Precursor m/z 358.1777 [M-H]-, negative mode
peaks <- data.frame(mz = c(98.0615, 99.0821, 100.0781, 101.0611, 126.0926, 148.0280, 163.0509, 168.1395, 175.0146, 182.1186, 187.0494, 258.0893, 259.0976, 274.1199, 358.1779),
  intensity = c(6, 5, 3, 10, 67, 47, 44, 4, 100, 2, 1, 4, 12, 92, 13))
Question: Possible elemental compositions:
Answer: C12H31ClN5O3P (-0.9 ppm), C19H25N3O4 (+1.3 ppm), C15H32F2NO2PS (-2.7 ppm), C11H30ClN7O2S (-5.7 ppm), C19H25F4NO (-6.3 ppm); 49 CHNOPSFCl formulas within 10 ppm
Question: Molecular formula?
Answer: C19H25N3O4
Question: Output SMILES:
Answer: CCC(C)C(=O)N1CCCC(C(=O)Nc2ccc3c(c2)oc(=O)n3C)C1
Question: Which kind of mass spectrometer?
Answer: Bruker timsTOF Pro 2
Question: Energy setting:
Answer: 40 eV
Question: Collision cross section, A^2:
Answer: 194.2
